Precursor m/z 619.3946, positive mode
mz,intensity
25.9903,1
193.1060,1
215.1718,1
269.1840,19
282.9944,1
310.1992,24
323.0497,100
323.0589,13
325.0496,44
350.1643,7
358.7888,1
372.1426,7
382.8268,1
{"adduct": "[2M+H]+", "formula": "C17H27NO4", "rdbe": "5", "instrument": "Bruker timsTOF Pro 2", "collision_energy": "20 eV", "ccs": "246.2"}
